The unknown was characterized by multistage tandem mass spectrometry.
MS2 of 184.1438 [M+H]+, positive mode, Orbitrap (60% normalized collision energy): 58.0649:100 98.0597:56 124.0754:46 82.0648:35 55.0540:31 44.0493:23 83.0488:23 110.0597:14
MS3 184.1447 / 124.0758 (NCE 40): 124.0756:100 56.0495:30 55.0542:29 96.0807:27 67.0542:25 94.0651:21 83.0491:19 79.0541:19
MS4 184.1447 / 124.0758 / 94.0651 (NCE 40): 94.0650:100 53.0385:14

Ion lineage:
C9H18N3O+, minus C2H8N2 gives C7H10NO+, minus CH2O gives C6H8N+
- Predicted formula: C9H17N3O
- Report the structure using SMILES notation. CN1CCNC(=O)C12CCNCC2
